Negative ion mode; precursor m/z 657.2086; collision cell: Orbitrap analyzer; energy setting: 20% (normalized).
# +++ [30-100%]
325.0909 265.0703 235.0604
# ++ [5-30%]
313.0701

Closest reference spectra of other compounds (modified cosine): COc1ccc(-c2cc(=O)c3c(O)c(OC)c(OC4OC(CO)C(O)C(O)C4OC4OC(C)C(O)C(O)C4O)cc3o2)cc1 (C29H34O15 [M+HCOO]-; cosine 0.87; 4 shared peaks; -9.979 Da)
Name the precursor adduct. [M+Cl]-
From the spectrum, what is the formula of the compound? C34H38O11
Calc. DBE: 16
Q: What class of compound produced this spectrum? Diarylheptanoids / Linear diarylheptanoids
2D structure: O=C(CCc1ccc(O)cc1)CC(CCc1ccc(O)cc1)OC1OC(COC(=O)C=Cc2ccc(O)cc2)C(O)C(O)C1O
